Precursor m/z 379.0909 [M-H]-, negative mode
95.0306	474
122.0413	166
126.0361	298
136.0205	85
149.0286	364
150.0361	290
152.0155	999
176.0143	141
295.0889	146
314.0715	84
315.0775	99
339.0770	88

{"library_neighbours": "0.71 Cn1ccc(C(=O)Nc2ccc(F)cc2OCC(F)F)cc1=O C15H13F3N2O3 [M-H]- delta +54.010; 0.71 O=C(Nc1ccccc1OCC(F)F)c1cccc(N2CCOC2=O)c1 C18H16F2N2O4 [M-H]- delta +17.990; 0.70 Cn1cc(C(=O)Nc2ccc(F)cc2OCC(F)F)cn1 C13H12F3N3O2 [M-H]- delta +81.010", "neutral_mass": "380.0984", "formula": "C18H15F3N2O4", "groups": "amide; carbamate; benzene ring; aryl fluoride", "smiles": "O=C(Nc1ccc(F)cc1OCC(F)F)c1cccc(N2CCOC2=O)c1", "instrument": "Bruker timsTOF Pro 2", "collision_energy": "40 eV", "ccs": "184.3"}
